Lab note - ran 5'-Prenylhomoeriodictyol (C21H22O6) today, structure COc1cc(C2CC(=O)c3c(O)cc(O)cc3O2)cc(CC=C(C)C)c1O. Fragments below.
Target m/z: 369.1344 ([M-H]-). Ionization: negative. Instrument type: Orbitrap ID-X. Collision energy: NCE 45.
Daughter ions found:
>30%: m/z 164.0113 [C8H4O4-], 151.0034 [C7H3O4-], 136.0164 [C7H4O3-]
5-30%: m/z 202.0994 [C13H14O2-], 107.0136 [C6H3O2-], 267.1016 [C17H15O3-], 125.0242 [C6H5O3-], 269.0809 [C16H13O4-], 108.0215 [C6H4O2-], 196.0007, 242.0941 [C15H14O3-], 83.0136, 152.0113 [C7H4O4-], 65.0030, 353.1012 [C20H17O6-]
<5%: m/z 177.0191 [C9H5O4-]
